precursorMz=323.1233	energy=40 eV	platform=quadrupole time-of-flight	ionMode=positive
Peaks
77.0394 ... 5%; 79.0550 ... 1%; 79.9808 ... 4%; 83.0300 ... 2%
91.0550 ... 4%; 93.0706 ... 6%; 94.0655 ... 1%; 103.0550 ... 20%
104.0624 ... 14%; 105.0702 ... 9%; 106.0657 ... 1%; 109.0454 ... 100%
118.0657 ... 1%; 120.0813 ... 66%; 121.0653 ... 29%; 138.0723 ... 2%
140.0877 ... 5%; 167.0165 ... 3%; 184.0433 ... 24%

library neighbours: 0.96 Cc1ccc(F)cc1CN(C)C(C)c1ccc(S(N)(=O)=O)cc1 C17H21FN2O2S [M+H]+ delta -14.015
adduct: [M+H]+
neutral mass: 322.1151
formula: C16H19FN2O2S
fragments: 184.0433 C8H10NO2S+, 140.0877 C8H11FN+, 120.0813 C8H10N+, 109.0454 C7H6F+, 105.0702 C8H9+, 104.0624 C8H8+, 79.9808 H2NO2S+
smiles: CC(c1ccc(S(N)(=O)=O)cc1)N(C)Cc1ccccc1F
